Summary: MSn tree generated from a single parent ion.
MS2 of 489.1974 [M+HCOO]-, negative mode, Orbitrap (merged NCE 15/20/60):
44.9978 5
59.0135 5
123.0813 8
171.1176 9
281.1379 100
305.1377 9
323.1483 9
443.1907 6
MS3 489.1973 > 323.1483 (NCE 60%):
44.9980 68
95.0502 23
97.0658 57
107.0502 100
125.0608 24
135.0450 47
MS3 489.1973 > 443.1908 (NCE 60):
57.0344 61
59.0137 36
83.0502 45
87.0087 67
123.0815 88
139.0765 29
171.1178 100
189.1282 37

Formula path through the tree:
C22H33O12- -(C5H10O6)-> C17H23O6-
C22H33O12- -(CH2O2)-> C21H31O10-
Q: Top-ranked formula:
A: C21H32O10
Q: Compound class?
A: Sesquiterpenoids
Q: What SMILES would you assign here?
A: CC(C=CC1(O)C2(C)COC1(C)CC(O)C2)=CC(=O)OC1OC(CO)C(O)C(O)C1O
